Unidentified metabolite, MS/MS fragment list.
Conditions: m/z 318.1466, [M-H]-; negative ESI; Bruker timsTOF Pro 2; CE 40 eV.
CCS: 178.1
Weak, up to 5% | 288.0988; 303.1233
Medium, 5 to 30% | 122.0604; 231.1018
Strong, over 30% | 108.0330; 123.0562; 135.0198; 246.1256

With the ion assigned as [M-H]-, the free molecule has mass 318.1466 + 1.0073 = 319.1539.
10 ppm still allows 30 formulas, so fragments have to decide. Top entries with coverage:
C9H21N9O2S 0.0 ppm, 100%
C16H21N3O4 +2.1 ppm, 100%
C10H22N7O3P +5.3 ppm, 100%
Result: C16H21N3O4 (+2.1 ppm, RDBE 8). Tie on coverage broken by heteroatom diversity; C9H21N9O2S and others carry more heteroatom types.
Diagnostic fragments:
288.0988 C14H14N3O4-, loss of C2H6
246.1256 C13H16N3O2-, loss of C3H4O2
135.0198 C6H3N2O2-, loss of C10H17NO2
123.0562 C6H7N2O-, loss of C10H13NO3
122.0604 C7H8NO-, loss of C9H12N2O3
108.0330 C5H4N2O-, loss of C11H16NO3
Answer: C16H21N3O4, C(OC)C(=O)N1C2CCC1C(C(=O)Nc1ccc(OC)nc1)C2
The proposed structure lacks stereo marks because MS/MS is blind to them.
